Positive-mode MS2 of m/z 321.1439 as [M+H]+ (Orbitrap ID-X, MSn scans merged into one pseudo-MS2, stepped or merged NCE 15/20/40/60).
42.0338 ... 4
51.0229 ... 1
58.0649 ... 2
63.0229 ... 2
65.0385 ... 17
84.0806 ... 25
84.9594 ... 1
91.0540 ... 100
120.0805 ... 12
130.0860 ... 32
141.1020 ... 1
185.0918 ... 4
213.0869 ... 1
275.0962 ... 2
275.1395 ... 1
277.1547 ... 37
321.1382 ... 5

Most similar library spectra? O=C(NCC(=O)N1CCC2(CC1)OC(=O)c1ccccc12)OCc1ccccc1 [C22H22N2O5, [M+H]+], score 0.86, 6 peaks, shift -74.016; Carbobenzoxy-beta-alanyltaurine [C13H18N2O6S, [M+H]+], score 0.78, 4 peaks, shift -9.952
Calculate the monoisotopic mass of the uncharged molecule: 320.1372
Empirical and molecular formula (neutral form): C16H20N2O5
Neutral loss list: CO2 (carbon dioxide) to 277.1547
Peaks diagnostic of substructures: 91.0540 = benzyl/tropylium
Any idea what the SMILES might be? CC1(C(=O)O)CCCN1C(=O)CNC(=O)OCc1ccccc1
